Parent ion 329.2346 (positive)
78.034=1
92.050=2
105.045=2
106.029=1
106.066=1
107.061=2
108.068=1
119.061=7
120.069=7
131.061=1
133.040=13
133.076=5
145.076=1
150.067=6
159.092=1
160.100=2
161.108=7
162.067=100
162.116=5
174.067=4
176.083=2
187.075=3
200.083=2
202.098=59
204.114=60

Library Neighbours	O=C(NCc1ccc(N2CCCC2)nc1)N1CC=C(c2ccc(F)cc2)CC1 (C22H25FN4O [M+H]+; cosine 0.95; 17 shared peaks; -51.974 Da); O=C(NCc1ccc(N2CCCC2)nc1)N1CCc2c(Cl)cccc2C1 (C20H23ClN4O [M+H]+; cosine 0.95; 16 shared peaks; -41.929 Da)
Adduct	[M+H]+
Neutral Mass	328.2263
Formula	C19H28N4O
Fragments	204.114 C11H14N3O+, 202.098 C11H12N3O+, 162.067 C8H8N3O+
Smiles	O=C(NCc1ccc(N2CCCC2)nc1)N(C1CCCC1)C1CC1
Name	3-cyclopentyl-3-cyclopropyl-1-{[6-(pyrrolidin-1-yl)pyridin-3-yl]methyl}urea
Instrument	Bruker timsTOF Pro 2
Collision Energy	60 eV
Ccs	190.7
